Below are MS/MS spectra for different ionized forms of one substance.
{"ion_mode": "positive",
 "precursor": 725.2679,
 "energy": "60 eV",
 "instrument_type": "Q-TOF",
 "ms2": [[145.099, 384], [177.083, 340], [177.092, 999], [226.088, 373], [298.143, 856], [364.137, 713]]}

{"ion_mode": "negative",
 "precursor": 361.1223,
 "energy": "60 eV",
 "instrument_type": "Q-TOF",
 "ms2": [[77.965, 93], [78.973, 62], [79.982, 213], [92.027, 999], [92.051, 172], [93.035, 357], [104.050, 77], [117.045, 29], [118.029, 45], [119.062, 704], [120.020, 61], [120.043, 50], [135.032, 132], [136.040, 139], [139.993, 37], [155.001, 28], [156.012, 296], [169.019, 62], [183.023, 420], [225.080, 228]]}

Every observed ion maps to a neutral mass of 362.1303 from 725.2679 as [2M+H]+; 362.1296 from 361.1223 as [M-H]-.
Question: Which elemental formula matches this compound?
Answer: C18H22N2O4S
Question: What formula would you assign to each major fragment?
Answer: from the [M-H]- precursor, 225.080 C14H11NO2-; 183.023 C7H7N2O2S-; 156.012 C6H6NO2S-; 93.035 C6H5O-; 92.027 C6H4O-
Question: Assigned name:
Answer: 4-(2-methylpropoxy)-N-[(4-sulfamoylphenyl)methyl]benzamide
Question: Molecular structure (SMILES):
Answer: CC(C)COc1ccc(C(=O)NCc2ccc(S(N)(=O)=O)cc2)cc1
